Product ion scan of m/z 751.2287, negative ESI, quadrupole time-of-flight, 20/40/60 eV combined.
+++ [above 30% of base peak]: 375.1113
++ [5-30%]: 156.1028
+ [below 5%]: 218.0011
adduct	[2M-H]-
formula	C19H21ClN2O4
fragments	375.1113 C19H20ClN2O4-, 156.1028 C8H14NO2-
smiles	O=C(O)CCC1CCCN(C(=O)Cc2coc(-c3ccc(Cl)cc3)n2)C1
